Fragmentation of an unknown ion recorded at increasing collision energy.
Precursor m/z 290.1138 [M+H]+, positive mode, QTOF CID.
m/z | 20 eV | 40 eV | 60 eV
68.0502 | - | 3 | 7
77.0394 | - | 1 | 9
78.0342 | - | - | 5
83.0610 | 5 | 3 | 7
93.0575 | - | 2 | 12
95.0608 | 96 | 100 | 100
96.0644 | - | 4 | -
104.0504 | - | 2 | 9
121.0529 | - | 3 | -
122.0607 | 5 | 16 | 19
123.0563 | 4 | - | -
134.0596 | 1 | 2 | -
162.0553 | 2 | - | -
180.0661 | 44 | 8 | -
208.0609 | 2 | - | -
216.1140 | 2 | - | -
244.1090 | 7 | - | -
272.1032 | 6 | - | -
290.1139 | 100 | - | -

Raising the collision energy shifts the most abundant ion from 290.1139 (C14H16N3O4+) to 95.0608 (C5H7N2+).
{"formula": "C14H15N3O4", "smiles": "Cc1cnn(CC(=O)Nc2cccc(OCC(=O)O)c2)c1", "name": "2-{3-[2-(4-methyl-1H-pyrazol-1-yl)acetamido]phenoxy}acetic acid"}
